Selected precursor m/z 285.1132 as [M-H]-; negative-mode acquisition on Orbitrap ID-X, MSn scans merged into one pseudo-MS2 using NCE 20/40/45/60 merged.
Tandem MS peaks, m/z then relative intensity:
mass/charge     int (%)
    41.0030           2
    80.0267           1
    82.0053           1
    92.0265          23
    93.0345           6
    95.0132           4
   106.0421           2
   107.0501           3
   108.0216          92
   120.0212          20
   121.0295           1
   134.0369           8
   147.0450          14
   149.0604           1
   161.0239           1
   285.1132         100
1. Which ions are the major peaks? 147.0450 C9H7O2-, 120.0212 C7H4O2-, 92.0265 C6H4O-
2. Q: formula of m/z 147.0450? C9H7O2-
3. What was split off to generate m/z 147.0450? C8H10O2
4. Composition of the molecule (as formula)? C17H18O4
5. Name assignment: Cochinchinenin A
6. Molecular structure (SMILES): COc1cccc(OC)c1CCC(=O)c1ccc(O)cc1
